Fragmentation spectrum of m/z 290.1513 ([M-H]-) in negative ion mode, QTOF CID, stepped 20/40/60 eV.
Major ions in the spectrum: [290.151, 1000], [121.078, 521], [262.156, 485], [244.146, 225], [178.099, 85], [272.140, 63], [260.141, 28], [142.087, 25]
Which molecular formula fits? C15H21N3O3
What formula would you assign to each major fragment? 262.156 C14H20N3O2-; 244.146 C14H18N3O-; 121.078 C7H9N2-
Compound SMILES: Cc1ccc(NC(=O)CN2CCCCC(O)C2=O)c(C)n1
